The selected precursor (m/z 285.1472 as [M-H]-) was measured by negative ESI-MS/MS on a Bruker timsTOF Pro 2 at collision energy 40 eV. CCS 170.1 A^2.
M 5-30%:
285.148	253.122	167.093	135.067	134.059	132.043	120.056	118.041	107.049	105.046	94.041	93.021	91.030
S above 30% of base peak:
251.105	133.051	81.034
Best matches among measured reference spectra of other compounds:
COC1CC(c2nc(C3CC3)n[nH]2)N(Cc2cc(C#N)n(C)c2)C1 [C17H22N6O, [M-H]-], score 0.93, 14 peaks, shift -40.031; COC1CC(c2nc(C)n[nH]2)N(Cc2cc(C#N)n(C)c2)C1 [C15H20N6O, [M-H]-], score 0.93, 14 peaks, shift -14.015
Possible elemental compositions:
C14H18N6O (+0.9 ppm), C14H26N2S2 (+2.6 ppm), C13H22N2O5 (+5.6 ppm), C16H27ClS (+8.0 ppm), C9H24FN4O3P (-8.8 ppm); 19 CHNOPSFCl formulas within 10 ppm
Which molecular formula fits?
C14H18N6O
Resolved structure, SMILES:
COC1CC(c2ncn[nH]2)N(Cc2cc(C#N)n(C)c2)C1
